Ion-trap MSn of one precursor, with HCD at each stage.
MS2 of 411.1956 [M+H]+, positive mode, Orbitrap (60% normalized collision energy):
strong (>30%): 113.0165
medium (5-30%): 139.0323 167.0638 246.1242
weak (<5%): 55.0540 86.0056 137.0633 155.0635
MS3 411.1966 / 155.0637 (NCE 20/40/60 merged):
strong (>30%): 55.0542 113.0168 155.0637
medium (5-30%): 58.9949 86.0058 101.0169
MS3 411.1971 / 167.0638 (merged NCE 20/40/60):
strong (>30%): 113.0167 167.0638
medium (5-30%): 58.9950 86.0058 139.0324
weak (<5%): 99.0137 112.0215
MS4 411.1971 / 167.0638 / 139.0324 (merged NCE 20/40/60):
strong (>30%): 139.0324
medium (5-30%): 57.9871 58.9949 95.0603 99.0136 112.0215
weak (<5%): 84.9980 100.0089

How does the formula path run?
C21H27N6OS+, minus C14H16N4O gives C7H11N2S+
C21H27N6OS+, minus C13H16N4O gives C8H11N2S+, minus C2H4 gives C6H7N2S+
Q: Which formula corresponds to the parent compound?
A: C21H26N6OS
Q: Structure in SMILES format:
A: n1c(C(=O)NC2CCN(c3nccs3)CC2)nc(C)n1-c1ccccc1C(C)C
